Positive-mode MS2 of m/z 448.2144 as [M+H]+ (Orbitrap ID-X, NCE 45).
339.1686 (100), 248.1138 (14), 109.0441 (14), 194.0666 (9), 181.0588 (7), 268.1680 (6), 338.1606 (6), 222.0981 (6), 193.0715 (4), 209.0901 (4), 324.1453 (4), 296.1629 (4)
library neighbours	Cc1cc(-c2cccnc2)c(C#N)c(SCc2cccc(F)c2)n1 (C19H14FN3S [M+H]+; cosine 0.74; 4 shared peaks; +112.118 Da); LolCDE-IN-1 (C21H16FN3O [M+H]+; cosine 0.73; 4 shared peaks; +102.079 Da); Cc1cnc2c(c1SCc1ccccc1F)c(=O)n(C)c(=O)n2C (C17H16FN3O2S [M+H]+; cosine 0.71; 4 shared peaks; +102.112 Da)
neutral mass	447.2071
candidate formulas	C25H26FN5O2 (+0.2 ppm), C24H33NO5S (-1.8 ppm), C23H31FN3O3P (-3.5 ppm); 69 CHNOPSFCl formulas within 5 ppm
formula	C25H26FN5O2
fragments	339.1686 C18H21N5O2+, 248.1138 C11H14N5O2+, 194.0666 C7H8N5O2+, 181.0588 C6H7N5O2+, 109.0441 C7H6F+
groups	benzene ring, piperidine, imidazole, pyrimidine, aryl fluoride
smiles	Cn1c(=O)[nH]c(=O)c2c1nc(N1CCC(Cc3ccccc3)CC1)n2Cc1ccccc1F
